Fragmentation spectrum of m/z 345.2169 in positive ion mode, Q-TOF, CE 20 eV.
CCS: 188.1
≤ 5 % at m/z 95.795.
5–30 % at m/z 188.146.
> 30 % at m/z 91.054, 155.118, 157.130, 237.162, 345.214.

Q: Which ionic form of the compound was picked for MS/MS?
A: [M+H]+
Q: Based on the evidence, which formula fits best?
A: C20H28N2O3
Q: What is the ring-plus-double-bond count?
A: 8
Q: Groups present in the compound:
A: amide, benzene ring, piperidine
Q: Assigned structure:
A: CC(=O)NCC1CCN(C(=O)C2CC(OCc3ccccc3)C2)CC1
